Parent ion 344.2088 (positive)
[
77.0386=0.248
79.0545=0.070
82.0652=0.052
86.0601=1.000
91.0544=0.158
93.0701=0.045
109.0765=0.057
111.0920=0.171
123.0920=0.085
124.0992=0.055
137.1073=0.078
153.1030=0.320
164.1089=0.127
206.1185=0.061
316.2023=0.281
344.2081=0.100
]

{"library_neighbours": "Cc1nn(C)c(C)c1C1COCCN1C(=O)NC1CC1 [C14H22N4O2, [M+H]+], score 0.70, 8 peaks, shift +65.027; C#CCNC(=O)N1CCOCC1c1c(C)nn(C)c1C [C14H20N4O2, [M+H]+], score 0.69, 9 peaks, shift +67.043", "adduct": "[M+H]+", "formula": "C18H25N5O2", "fragments": "316.2023 C18H26N3O2+; 153.1030 C8H13N2O+; 86.0601 C4H8NO+", "smiles": "C#CCCC1(CCC(=O)N2CCOCC2c2c(C)nn(C)c2C)N=N1", "instrument": "Bruker timsTOF Pro 2", "collision_energy": "stepped 20/40/60 eV", "ccs": "174.7"}
